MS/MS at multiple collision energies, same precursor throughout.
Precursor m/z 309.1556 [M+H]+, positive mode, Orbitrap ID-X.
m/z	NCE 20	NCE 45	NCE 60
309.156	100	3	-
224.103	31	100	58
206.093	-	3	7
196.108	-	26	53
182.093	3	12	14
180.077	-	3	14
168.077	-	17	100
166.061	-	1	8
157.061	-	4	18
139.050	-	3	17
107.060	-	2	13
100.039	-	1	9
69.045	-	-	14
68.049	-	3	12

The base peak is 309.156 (C14H21N4O4+) when the collision energy is low and 168.077 (C7H10N3O2+) when it is high.
FRAGMENTS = 224.103 C10H14N3O3+, 196.108 C9H14N3O2+, 182.093 C8H12N3O2+, 180.077 C8H10N3O2+, 168.077 C7H10N3O2+, 139.050 C6H7N2O2+, 107.060 C6H7N2+, 68.049 C4H6N+
FORMULA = C14H20N4O4
SMILES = O(C)c1cc(OC)nc(N2CCOC(C(=O)NC3CC3)C2)n1
